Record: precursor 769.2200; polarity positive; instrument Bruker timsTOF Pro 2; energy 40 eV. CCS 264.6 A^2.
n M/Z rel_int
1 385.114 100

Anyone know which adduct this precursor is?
[2M+H]+
Assigned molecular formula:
C16H18F2N4O3S
